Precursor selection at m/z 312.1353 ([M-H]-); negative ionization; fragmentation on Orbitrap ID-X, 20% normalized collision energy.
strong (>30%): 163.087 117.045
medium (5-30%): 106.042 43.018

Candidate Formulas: C17H19N3O3 (-0.2 ppm), C8H21FN7O3P (-0.6 ppm), C10H19N9OS (-2.4 ppm), C10H16FN9O2 (+4.7 ppm); 17 CHNOPSFCl formulas within 5 ppm
Formula: C17H19N3O3
Name: (2E)-2-(2-ethoxybenzylidene)-N-(4-methoxyphenyl)hydrazinecarboxamide
Smiles: CCOc1ccccc1C=NNC(=O)Nc1ccc(OC)cc1
